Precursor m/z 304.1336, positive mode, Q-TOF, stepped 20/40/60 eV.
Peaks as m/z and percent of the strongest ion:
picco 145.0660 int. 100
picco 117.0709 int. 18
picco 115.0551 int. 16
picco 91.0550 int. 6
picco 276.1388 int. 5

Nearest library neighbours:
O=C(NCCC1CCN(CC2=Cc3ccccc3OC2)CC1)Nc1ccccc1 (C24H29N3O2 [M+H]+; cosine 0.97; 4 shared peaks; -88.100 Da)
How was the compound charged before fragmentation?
[M+H-NH3]+
Elemental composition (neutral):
C20H20N2O2
Which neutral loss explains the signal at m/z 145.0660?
C10H9NO
Top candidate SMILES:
NC(=O)C1Cc2ccccc2CN1C(=O)c1ccc2c(c1)CCC2
Assigned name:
(3S)-2-(2,3-dihydro-1H-indene-5-carbonyl)-1,2,3,4-tetrahydroisoquinoline-3-carboxamide
